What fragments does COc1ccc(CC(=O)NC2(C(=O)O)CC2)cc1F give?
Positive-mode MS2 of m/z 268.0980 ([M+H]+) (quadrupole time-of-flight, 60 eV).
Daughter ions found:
139.056 999 C8H8FO+
96.038 689 C6H5F+
77.040 441
105.034 292 C7H5O+
124.033 210 C7H5FO+
109.045 203 C7H6F+
91.055 86
95.030 60 C6H4F+
83.030 32 C5H4F+
146.054 31
CCS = 157.4
